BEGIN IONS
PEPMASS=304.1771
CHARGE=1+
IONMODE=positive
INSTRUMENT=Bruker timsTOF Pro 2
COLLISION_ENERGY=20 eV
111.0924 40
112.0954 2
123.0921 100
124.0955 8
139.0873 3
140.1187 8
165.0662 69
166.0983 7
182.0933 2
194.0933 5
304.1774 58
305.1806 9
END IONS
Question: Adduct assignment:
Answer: [M+H]+
Question: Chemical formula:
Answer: C15H21N5O2
Question: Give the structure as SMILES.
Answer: COc1ccc(NC(=O)NCc2c(C)nn(C)c2C)c(C)n1
